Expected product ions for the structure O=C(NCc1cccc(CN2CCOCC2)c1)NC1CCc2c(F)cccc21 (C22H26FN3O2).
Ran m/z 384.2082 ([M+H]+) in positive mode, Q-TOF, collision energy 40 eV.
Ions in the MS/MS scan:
105.070:47[C8H9+] 115.054:20[C9H7+] 120.081:315[C8H10N+] 133.046:39[C9H6F+] 134.060:44[C8H8NO+] 135.061:459[C9H8F+] 146.061:125 150.072:164[C9H9FN+] 163.087:999 217.101:30 222.084:37 237.108:200 250.155:24[C13H20N3O2+]
